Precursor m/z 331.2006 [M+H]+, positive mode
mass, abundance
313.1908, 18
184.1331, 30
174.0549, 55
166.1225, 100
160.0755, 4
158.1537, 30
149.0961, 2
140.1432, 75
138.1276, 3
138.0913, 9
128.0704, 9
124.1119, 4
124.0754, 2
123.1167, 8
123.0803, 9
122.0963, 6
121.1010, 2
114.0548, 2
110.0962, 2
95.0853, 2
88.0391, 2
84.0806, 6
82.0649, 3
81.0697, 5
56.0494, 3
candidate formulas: C15H30F3O2P (-0.7 ppm), C9H24F2N8O3 (-1.9 ppm), C19H26N2O3 (-3.1 ppm), C11H28ClFN6O2 (-4.0 ppm); 13 CHNOPSFCl formulas within 5 ppm
formula: C19H26N2O3
smiles: COc1ccc2[nH]c(C(=O)N3CCC(CC(C)(C)O)CC3)cc2c1
instrument: Orbitrap ID-X
collision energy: 30% (normalized)
